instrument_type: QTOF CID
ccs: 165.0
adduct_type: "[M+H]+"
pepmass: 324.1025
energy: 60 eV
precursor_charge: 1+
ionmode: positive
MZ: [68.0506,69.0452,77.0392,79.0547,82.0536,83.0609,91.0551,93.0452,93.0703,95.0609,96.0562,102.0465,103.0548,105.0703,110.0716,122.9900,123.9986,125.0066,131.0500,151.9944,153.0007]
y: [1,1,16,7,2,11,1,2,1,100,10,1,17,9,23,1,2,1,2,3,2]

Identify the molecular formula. C14H17N3O4S
Proposed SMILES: CCc1ccc(C(=O)O)cc1S(=O)(=O)NCc1cnn(C)c1
